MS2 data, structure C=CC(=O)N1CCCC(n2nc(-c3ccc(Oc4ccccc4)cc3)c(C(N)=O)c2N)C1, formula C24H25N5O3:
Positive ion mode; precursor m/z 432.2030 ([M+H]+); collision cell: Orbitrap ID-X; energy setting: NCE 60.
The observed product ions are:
84.080 = 100, 138.091 = 34, 55.018 = 8, 278.093 = 6, 84.044 = 4, 56.049 = 3, 185.058 = 3
